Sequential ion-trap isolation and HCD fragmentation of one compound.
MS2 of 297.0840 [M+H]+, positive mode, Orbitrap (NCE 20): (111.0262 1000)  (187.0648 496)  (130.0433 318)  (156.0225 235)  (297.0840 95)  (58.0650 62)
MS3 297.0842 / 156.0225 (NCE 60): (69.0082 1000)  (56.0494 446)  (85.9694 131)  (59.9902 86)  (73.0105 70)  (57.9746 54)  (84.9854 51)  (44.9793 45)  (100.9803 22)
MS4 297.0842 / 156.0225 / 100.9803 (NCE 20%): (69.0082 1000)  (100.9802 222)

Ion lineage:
C12H17N4OS2+, minus C7H11NS gives C5H6N3OS+, minus C3H5N gives C2HN2OS+
Which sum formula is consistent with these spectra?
C12H16N4OS2
SMILES:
CCc1nnc(NC(=O)N(C)C(C)c2cccs2)s1
